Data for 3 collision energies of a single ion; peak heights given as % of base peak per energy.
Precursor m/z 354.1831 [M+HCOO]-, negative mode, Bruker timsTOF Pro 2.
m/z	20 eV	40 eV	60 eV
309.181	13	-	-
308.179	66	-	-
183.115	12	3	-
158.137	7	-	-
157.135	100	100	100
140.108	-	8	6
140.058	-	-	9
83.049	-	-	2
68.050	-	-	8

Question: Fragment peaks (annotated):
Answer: 308.179 C16H23FN3O2-, 157.135 C8H17N2O-
Question: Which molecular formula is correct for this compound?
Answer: C16H24FN3O2
Question: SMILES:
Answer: CCCNC(=O)C(CCC)NC(=O)NCc1ccc(F)cc1
Question: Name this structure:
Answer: 2-({[(4-fluorophenyl)methyl]carbamoyl}amino)-N-propylpentanamide
